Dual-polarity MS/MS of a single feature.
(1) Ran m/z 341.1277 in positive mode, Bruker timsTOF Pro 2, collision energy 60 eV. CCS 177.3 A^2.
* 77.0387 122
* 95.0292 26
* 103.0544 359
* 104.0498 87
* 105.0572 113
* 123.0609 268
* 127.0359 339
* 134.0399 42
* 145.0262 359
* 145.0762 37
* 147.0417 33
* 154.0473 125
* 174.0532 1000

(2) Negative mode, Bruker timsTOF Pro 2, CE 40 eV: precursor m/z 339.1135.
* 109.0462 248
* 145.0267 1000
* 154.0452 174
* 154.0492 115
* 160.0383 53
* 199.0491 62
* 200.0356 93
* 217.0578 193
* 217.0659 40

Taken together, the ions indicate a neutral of 340.1204 from 341.1277 as [M+H]+; 340.1208 from 339.1135 as [M-H]-.
Anyone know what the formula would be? C17H16F4N2O
Assigned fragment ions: from the [M+H]+ precursor, 145.0262 C7H4F3+, 127.0359 C7H5F2+, 123.0609 C8H8F+, 103.0544 C8H7+, 77.0387 C6H5+
Proposed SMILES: O=C(CNc1ccc(C(F)(F)F)cc1)NCCc1ccc(F)cc1
